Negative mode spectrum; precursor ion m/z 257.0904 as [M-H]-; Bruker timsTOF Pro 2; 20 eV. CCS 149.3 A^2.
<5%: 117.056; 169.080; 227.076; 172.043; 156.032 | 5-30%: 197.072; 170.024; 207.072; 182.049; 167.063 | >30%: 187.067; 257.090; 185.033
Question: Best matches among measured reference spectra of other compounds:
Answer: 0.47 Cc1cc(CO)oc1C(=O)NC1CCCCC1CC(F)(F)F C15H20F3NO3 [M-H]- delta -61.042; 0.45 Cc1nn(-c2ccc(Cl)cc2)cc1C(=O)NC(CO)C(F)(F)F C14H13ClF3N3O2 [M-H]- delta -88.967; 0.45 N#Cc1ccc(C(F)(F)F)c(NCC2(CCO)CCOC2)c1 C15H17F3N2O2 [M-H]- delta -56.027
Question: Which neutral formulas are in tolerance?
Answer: C12H13F3N2O (-1.2 ppm), C9H14F4N2O2 (-5.7 ppm), C7H16F2N4O2S (+5.7 ppm), C9H15ClN6O (-7.4 ppm), C10H21ClFO2P (+9.7 ppm); 23 CHNOPSFCl formulas within 10 ppm
Question: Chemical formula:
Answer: C12H13F3N2O
Question: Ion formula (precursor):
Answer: C12H12F3N2O-
Question: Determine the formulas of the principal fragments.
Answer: 197.072 C12H9N2O-; 187.067 C11H8FN2-; 185.033 C8H4F3N2-
Question: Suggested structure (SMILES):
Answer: CCC(CO)Nc1cc(C#N)ccc1C(F)(F)F
